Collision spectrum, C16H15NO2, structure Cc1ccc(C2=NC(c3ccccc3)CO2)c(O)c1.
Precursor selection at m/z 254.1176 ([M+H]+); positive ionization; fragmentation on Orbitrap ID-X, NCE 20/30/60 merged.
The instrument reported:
{135.0439, 100}(C8H7O2+) {254.1175, 68}(C16H16NO2+) {120.0805, 19}(C8H10N+) {107.0494, 12}(C7H7O+) {103.0544, 10}(C8H7+) {79.0543, 10}(C6H7+) {95.0493, 6}(C6H7O+) {77.0387, 3}(C6H5+) {134.0602, 2}(C8H8NO+)
